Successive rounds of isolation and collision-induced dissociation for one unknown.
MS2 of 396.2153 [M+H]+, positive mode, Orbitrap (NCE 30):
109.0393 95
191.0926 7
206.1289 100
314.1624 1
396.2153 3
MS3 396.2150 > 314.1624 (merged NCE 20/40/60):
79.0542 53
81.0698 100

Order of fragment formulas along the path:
C20H26N7O2+ -(C4H6N2)-> C16H20N5O2+
Q: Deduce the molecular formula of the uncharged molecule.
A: C20H25N7O2
Q: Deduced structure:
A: n1cnc(OCC2CCN(C(=O)c3cncn3C)CC2)cc1-n1nc(C)cc1C
